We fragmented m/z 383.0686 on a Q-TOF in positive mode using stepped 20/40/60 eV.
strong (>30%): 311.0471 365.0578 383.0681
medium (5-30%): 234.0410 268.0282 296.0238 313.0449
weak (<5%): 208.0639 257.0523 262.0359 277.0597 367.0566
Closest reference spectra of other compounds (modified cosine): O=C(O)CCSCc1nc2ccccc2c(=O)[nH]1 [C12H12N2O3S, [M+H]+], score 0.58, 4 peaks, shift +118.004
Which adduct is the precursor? [M+H]+
exact_mass_neutral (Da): 382.0599
Formulas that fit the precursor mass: C17H13F3N2O3S (+3.7 ppm), C18H6F4N6 (+6.1 ppm), C19H14ClF3O3 (+7.8 ppm), C18H14F3O4P (+8.2 ppm), C17H10F4N2O4 (+9.6 ppm); 202 CHNOPSFCl formulas within 10 ppm
Best-fit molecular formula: C17H13F3N2O3S
Interpreted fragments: 365.0578 C17H12F3N2O2S+, 311.0471 C14H10F3N2OS+, 296.0238 C15H8N2O3S+, 277.0597 C14H11F2N2S+, 257.0523 C14H7F2N2O+
Which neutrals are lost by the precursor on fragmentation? H2O (water) to 365.0578
Substructure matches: carboxylic acid, methoxy, nitrile, thioether, benzene ring, pyridine, trifluoromethyl
Annotation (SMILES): COc1ccc(-c2cc(C(F)(F)F)c(C#N)c(SCCC(=O)O)n2)cc1
